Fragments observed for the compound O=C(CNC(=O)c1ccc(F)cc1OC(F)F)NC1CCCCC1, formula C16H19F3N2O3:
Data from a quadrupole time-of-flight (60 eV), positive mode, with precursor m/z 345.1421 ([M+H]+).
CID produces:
83.029:6
83.086:3
111.024:6
113.020:32
139.019:100
141.015:29
189.016:30
Ion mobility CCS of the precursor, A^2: 180.9
